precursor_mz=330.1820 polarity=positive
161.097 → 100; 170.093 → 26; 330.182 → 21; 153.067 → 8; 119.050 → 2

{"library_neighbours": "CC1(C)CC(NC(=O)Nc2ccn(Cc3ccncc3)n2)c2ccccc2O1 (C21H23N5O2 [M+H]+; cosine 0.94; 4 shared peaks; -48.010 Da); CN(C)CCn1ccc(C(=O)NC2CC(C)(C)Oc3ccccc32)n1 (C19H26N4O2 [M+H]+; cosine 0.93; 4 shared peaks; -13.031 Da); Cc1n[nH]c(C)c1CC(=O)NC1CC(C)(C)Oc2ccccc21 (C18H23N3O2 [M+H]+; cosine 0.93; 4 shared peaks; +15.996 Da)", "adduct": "[M+H]+", "candidate_formulas": "C18H23N3O3 (+2.4 ppm), C16H28NO4P (-2.6 ppm), C18H23F4N (-5.9 ppm), C11H28N3O6P (+9.6 ppm); 36 CHNOPSFCl formulas within 10 ppm", "formula": "C18H23N3O3", "groups": "amide; primary amine; benzene ring", "smiles": "CC1(C)CC(NC(=O)c2conc2C(C)(C)N)c2ccccc2O1", "name": "3-(2-aminopropan-2-yl)-N-(2,2-dimethyl-3,4-dihydro-2H-1-benzopyran-4-yl)-1,2-oxazole-4-carboxamide", "instrument": "Bruker timsTOF Pro 2", "collision_energy": "20 eV", "ccs": "186.6"}
